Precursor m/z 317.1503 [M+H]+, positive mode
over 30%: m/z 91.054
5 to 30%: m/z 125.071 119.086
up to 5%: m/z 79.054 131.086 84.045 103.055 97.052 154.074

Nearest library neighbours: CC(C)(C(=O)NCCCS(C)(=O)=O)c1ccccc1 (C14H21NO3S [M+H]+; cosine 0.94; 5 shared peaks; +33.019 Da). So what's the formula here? C17H20N2O4. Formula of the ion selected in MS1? C17H21N2O4+. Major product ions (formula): 131.086 C10H11+, 125.071 C6H9N2O+, 119.086 C9H11+, 79.054 C6H7+. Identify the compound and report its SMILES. Cn1c(COC(=O)C(C)(C)c2ccccc2)cc(=O)n(C)c1=O. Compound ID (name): (1,3-dimethyl-2,6-dioxo-1,2,3,6-tetrahydropyrimidin-4-yl)methyl 2-methyl-2-phenylpropanoate. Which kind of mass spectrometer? Bruker timsTOF Pro 2. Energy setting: 60 eV. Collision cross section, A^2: 168.6.
